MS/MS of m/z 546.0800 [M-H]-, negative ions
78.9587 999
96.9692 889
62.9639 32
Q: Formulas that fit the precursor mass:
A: C23H20F2N5O5PS (-3.3 ppm), C16H23F2N5O10S2 (+3.4 ppm), C22H28Cl2F4NO2PS (-3.4 ppm); 324 CHNOPSFCl formulas within 5 ppm
Q: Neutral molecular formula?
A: C23H20F2N5O5PS
Q: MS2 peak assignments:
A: 96.9692 H2O4P-, 78.9587 O3P-, 62.9639 O2P-
Q: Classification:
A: Phenylpropanes
Q: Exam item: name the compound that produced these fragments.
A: Fosravuconazole
Q: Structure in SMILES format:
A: CC(c1nc(-c2ccc(C#N)cc2)cs1)C(Cn1cncn1)(OCOP(=O)(O)O)c1ccc(F)cc1F
Q: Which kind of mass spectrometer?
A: Orbitrap ID-X, MSn scans merged into one pseudo-MS2
Q: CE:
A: NCE 15/20/40/60 merged
